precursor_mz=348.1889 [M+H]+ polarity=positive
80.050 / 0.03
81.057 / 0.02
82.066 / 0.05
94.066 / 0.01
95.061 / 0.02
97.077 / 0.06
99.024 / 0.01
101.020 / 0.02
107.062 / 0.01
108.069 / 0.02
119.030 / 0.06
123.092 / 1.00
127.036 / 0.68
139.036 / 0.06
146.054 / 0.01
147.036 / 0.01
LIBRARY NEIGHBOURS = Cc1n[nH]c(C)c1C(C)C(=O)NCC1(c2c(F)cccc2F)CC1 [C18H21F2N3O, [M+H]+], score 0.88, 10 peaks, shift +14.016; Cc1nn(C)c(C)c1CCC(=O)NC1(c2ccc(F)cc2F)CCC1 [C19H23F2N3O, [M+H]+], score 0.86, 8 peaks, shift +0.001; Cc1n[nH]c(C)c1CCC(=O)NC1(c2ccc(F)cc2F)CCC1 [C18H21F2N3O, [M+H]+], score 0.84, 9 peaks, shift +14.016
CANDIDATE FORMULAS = C19H23F2N3O (+2.0 ppm), C9H24F3N9S (-3.2 ppm), C19H26FN3S (-4.4 ppm), C12H26N7O3P (-5.3 ppm); 35 CHNOPSFCl formulas within 10 ppm
FORMULA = C19H23F2N3O
GROUPS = amide; benzene ring; pyrazole; aryl fluoride
SMILES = Cc1n[nH]c(C)c1C(C)CC(=O)NCC1(c2c(F)cccc2F)CC1
INSTRUMENT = Bruker timsTOF Pro 2
COLLISION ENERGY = 60 eV
CCS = 180.7
